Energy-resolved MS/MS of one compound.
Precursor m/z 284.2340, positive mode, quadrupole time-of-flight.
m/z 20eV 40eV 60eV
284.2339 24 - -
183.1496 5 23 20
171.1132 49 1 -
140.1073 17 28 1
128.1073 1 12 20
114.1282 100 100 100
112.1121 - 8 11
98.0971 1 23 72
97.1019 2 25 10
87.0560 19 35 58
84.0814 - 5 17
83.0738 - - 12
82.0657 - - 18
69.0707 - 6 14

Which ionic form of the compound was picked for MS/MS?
[M+H]+
Assign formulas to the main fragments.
183.1496 C10H19N2O+, 171.1132 C8H15N2O2+, 140.1073 C8H14NO+, 128.1073 C7H14NO+, 114.1282 C7H16N+, 112.1121 C7H14N+, 98.0971 C6H12N+, 97.1019 C7H13+
MolecularFormula:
C15H29N3O2
Which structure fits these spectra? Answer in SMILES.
CC1CCN(C(=O)NCCNC(=O)C(C)(C)C)CC1C
Molecule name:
N-{2-[(3,4-dimethylpiperidine-1-carbonyl)amino]ethyl}-2,2-dimethylpropanamide
